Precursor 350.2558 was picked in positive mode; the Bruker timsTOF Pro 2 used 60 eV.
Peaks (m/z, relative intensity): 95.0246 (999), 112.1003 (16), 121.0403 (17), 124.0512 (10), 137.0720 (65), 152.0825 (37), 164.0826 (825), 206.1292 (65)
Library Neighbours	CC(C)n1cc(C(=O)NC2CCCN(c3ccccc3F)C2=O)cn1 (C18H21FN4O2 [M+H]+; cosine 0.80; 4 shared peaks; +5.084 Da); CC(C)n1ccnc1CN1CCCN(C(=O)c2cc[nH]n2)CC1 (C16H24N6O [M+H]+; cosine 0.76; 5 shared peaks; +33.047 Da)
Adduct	[M+H]+
Formula	C18H31N5O2
Rdbe	6
Name	N,N-diethyl-2-{4-[1-(propan-2-yl)-1H-pyrazole-5-carbonyl]-1,4-diazepan-1-yl}acetamide
Smiles	CCN(CC)C(=O)CN1CCCN(C(=O)c2ccnn2C(C)C)CC1
